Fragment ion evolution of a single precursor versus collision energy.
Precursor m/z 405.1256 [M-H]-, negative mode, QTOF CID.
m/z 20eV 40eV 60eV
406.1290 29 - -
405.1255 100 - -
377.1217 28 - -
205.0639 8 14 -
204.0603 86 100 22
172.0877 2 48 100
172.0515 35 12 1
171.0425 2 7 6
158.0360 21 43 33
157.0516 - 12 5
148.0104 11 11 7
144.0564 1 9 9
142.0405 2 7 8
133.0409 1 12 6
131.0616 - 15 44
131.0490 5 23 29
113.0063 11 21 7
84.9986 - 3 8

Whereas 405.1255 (C19H17N8OS-) is the most intense fragment under gentle conditions, 172.0877 (C10H10N3-) prevails under harsh ones.
1. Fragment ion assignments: 204.0603 C10H10N3S-, 172.0877 C10H10N3-
2. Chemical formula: C19H18N8OS
3. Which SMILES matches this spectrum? Cc1ccc(-n2c(C)nnc2SCC(=O)Nc2ccc(-n3cnnn3)cc2)cc1
